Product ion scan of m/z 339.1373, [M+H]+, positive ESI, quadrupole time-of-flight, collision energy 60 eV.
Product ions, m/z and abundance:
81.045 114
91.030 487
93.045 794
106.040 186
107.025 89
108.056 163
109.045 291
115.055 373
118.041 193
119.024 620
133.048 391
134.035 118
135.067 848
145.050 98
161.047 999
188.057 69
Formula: C17H15FN6O
Smiles: O=C(Nc1cccnc1-n1cncn1)NC1CC1c1ccc(F)cc1
